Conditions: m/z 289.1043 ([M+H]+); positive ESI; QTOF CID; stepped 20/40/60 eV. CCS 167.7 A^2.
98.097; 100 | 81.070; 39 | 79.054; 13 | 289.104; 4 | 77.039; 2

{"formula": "C12H20N2O2S2", "smiles": "CCc1ccc(S(=O)(=O)NC2(CN)CCCC2)s1"}
